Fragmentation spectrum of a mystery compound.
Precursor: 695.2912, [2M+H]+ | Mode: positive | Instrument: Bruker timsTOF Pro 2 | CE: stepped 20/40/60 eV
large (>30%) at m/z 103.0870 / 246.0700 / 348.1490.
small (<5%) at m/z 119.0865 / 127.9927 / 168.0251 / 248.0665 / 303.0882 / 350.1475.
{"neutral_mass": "347.1416", "precursor_ion": "C32H43N10O4S2+", "fragments": "348.1490 C16H22N5O2S+, 246.0700 C12H12N3OS+, 103.0870 C4H11N2O+", "formula": "C16H21N5O2S", "rdbe": "9", "groups": "amide, urea, benzene ring", "name": "N-ethyl-2-({[5-(2-phenylpropan-2-yl)-1,3,4-thiadiazol-2-yl]carbamoyl}amino)acetamide", "smiles": "c1(NC(=O)NCC(=O)NCC)nnc(C(C)(C)c2ccccc2)s1"}
